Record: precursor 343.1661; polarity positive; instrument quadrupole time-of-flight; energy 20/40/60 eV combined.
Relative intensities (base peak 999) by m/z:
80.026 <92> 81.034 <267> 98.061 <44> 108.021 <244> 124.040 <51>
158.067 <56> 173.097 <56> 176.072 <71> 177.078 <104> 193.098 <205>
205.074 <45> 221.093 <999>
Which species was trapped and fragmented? [M+H]+. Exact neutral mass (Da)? 342.1580. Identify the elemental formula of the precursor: C19H23N2O4+. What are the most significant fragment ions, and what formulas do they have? 221.093 C11H13N2O3+; 193.098 C10H13N2O2+; 177.078 C10H11NO2+; 108.021 C6H4O2+; 81.034 C5H5O+. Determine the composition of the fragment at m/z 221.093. C11H13N2O3+. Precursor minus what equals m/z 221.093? C8H10O. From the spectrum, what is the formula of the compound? C19H22N2O4. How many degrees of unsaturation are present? 10. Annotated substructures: amide; benzene ring; pyrrolidine; furan. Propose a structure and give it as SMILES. Cc1ccc(OCc2ccc(C(=O)N3CCC(C(N)=O)C3)o2)c(C)c1.
